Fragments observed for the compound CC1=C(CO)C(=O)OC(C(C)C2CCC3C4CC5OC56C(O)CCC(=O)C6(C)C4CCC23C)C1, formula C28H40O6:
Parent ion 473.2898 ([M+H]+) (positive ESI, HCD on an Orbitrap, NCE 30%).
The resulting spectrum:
437.267 (6, C28H37O4+), 325.216 (9, C22H29O2+), 307.206 (5, C22H27O+), 301.181 (39, C19H25O3+), 297.223 (5, C21H29O+), 285.185 (8, C19H25O2+), 283.170 (79, C19H23O2+), 267.175 (10, C19H23O+), 265.159 (34, C19H21O+), 255.175 (18, C18H23O+), 223.147 (6), 189.091 (9, C12H13O2+), 175.111 (8, C12H15O+), 171.080 (5, C12H11O+), 147.117 (10, C11H15+), 145.101 (14, C11H13+), 107.085 (9, C8H11+), 95.049 (100, C6H7O+), 67.054 (84, C5H7+), 65.038 (8, C5H5+)
